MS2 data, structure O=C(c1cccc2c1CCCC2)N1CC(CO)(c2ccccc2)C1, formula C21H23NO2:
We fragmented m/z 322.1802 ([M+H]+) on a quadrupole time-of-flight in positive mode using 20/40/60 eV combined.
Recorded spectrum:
INTENSE (> 30 %): [131.0865 [C10H11+], 159.0815 [C11H11O+], 322.1811 [C21H24NO2+]]
MODERATE (5–30 %): [91.0553 [C7H7+], 116.0628 [C9H8+], 129.0708 [C10H9+]]
FAINT (≤ 5 %): [115.0554 [C9H7+], 117.0701 [C9H9+], 128.0628 [C10H8+]]
